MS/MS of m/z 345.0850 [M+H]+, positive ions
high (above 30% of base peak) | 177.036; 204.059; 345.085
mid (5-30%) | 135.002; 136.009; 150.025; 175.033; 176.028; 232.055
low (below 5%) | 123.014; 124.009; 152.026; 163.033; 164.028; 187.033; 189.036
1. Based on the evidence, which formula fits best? C16H16N4OS2
2. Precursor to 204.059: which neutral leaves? C6H7NOS
3. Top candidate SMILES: Cc1cc(NC(=O)C2CCCN2c2ncnc3sccc23)cs1
4. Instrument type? Bruker timsTOF Pro 2
5. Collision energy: stepped 20/40/60 eV
